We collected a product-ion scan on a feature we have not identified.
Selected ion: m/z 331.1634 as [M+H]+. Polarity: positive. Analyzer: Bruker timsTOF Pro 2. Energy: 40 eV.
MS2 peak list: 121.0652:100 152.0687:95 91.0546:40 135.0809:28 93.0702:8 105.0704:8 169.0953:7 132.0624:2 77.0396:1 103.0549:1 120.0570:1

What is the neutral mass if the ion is [M+H]+? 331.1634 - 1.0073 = 330.1561 Da.
formula_candidates=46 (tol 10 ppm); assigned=C16H21F3N2O2; error=+1.9 ppm; rdbe=6
My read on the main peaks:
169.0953 C6H12F3N2+, loss of C10H10O2
152.0687 C6H9F3N+, loss of C10H13NO2
135.0809 C9H11O+, loss of C7H11F3N2O
121.0652 C8H9O+, loss of C8H13F3N2O
105.0704 C8H9+, loss of C8H13F3N2O2
93.0702 C7H9+, loss of C9H13F3N2O2
91.0546 C7H7+, loss of C9H15F3N2O2; benzyl/tropylium
Likely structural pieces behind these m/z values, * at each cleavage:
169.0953 *N1CC(N)CCC1C(F)(F)F
135.0809 *CCc1ccccc1OC
121.0652 *Cc1ccccc1OC
105.0704 *CCc1ccccc1*
ID: COc1ccccc1CCC(=O)N1CC(N)CCC1C(F)(F)F  FORMULA: C16H21F3N2O2
